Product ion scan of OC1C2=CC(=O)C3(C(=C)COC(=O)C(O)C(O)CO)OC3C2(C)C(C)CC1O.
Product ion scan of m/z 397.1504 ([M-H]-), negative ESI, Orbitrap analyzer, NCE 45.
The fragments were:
59.0137 (16)[C2H3O2-]  71.0138 (9)[C3H3O2-]  72.9930 (12)[C2HO3-]  75.0087 (100)[C2H3O3-]  117.0194 (10)[C4H5O4-]  135.0300 (48)[C4H7O5-]  163.0765 (81)[C10H11O2-]  191.0711 (26)[C11H11O3-]
